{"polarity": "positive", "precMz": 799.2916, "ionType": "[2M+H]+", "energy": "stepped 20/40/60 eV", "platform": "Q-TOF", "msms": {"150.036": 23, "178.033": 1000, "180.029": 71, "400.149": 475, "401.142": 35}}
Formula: C21H22FN3O2S. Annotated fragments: 400.149 C21H23FN3O2S+. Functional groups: amide; secondary amine; benzene ring; piperidine; thiazole; aryl fluoride. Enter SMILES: Cn1c(=O)sc2cc(CNC3CCN(C(=O)c4ccccc4F)CC3)ccc21.
